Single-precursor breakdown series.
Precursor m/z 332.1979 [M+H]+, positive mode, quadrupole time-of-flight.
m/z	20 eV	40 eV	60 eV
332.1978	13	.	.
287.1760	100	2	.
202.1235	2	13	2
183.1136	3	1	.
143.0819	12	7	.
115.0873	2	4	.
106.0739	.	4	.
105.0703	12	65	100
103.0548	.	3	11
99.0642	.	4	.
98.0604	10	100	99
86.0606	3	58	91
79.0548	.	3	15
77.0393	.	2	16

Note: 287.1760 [C17H23N2O2+] is the top peak at low CE, replaced by 105.0703 [C8H9+] once the energy is high.
- Annotate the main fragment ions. 287.1760 C17H23N2O2+; 202.1235 C13H16NO+; 143.0819 C6H11N2O2+; 105.0703 C8H9+; 103.0548 C8H7+; 98.0604 C5H8NO+; 86.0606 C4H8NO+; 79.0548 C6H7+
- Give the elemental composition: C18H25N3O3
- SMILES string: C1(C(N)=O)COCCN1CC(=O)N(Cc1ccc(C)cc1)C1CC1
